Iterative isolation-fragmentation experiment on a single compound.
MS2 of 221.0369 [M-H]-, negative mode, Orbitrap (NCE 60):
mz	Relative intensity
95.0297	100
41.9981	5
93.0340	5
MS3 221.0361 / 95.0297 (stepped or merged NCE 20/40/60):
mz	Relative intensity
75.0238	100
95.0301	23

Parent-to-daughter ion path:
C10H6FN2O3-, minus C4H2N2O3 gives C6H4F-
1. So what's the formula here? C10H7FN2O3
2. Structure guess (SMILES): O=C(O)c1nn(-c2ccc(F)cc2)cc1O
